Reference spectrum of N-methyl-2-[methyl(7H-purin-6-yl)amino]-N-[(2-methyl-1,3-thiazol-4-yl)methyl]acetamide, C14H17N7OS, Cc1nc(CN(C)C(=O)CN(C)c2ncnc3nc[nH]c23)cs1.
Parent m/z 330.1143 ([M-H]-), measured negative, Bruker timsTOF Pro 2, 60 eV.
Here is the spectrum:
90.0111 11
117.0205 81 C5HN4-
118.0289 100
132.0443 3
144.0319 9 C6H2N5-
146.0469 29 C6H4N5-
146.0534 6
160.0625 14 C7H6N5-
160.0679 2
173.0338 5 C7H3N5O-
Ion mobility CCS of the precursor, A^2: 176.1
